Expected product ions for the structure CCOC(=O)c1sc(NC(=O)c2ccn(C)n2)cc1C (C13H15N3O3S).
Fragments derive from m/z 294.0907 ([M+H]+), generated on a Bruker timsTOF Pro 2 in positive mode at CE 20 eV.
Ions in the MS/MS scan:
m/z: 109.0401; Int: 100 C5H5N2O+
m/z: 140.0170; Int: 17 C6H6NOS+
m/z: 204.0595; Int: 3 C10H10N3S+
m/z: 221.0630; Int: 2
m/z: 222.0697; Int: 5 C10H12N3OS+
m/z: 248.0493; Int: 4 C11H10N3O2S+
m/z: 266.0596; Int: 3 C11H12N3O3S+
m/z: 294.0917; Int: 11 C13H16N3O3S+
CCS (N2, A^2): 167.0
